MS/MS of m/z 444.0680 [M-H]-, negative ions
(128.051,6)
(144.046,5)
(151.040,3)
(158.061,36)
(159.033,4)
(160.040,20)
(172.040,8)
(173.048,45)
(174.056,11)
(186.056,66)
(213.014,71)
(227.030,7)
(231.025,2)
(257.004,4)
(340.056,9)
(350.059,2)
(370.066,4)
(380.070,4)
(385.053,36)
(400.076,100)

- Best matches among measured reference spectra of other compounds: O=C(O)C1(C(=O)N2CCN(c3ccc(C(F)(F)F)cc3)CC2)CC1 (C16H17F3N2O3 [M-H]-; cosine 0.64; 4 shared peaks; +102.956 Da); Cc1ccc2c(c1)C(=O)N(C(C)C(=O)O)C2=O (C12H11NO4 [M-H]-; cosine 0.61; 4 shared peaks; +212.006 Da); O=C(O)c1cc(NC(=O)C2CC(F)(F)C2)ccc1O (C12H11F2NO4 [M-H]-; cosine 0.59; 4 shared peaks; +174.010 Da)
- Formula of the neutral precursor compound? C20H13F6NO4
- Which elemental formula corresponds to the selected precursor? C20H12F6NO4-
- Count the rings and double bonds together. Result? 12
- Which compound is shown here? PROTAC ERRalpha ligand 2
- Top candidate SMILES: C(C#N)(=Cc1ccc(OCc2ccc(C(F)(F)F)cc2C(F)(F)F)c(OC)c1)C(=O)O
- Instrument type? Orbitrap ID-X
- Collision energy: NCE 20%
